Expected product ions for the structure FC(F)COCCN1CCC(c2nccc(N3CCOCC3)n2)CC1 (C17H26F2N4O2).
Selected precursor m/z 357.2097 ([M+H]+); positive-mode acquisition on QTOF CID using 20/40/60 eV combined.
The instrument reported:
strong (>30%): 357.211 232.145
medium (5-30%): 355.195 204.114
weak (<5%): 218.129 230.129 190.104 166.098
